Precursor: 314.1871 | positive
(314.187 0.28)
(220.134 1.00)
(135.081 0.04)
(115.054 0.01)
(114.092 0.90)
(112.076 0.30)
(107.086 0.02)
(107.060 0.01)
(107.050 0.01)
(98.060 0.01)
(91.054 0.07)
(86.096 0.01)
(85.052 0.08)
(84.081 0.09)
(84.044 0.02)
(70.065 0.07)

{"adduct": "[M+H]+", "formula": "C18H23N3O2", "smiles": "c1ccc(NCc2ccccc2OCCN2CCOCC2)nc1", "name": "N-({2-[2-(morpholin-4-yl)ethoxy]phenyl}methyl)pyridin-2-amine", "instrument": "Bruker timsTOF Pro 2", "collision_energy": "stepped 20/40/60 eV", "ccs": "168.8"}
